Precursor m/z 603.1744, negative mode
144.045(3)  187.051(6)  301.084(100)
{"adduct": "[2M-H]-", "formula": "C15H14N2O5", "name": "rac-(2R,3S)-3-(2-hydroxyquinoline-4-amido)oxolane-2-carboxylic acid", "smiles": "O=C(NC1CCOC1C(=O)O)c1cc(O)nc2ccccc12", "instrument": "Bruker timsTOF Pro 2", "collision_energy": "40 eV", "ccs": "219.2"}
